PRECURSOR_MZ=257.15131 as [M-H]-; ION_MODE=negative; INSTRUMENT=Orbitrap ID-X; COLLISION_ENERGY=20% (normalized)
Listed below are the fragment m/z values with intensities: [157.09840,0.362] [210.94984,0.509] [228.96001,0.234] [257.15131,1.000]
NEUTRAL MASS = 258.1580
PRECURSOR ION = C12H21N2O4-
FRAGMENTS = 157.09840 C7H13N2O2-
NEUTRAL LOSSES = C5H8O2 (a Boc group, as isobutene + CO2) to 157.09840
FORMULA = C12H22N2O4
RDBE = 3
GROUPS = carboxylic acid; tertiary amine; carbamate; piperazine
SMILES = CC(C(=O)O)N1CCN(C(=O)OC(C)(C)C)CC1
